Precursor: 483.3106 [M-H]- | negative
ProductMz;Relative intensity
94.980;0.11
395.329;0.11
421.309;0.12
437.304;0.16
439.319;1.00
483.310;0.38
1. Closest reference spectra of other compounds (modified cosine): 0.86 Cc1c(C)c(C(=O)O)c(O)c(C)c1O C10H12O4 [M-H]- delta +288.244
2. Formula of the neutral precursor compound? C30H44O5
3. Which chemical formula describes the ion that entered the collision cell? C30H43O5-
4. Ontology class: Lipids and lipid-like molecules > Prenol lipids > Triterpenoids
5. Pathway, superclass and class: Terpenoids; Triterpenoids
6. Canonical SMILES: C=C(C)C1CCC2(C(=O)O)CCC3(C(=O)O)C(CCC4C5(C)CCC(=O)C(C)(C)C5CCC43C)C12
7. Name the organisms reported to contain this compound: Heteropanax fragrans, Gouania microcarpa
8. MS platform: Orbitrap ID-X
9. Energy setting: NCE 45%
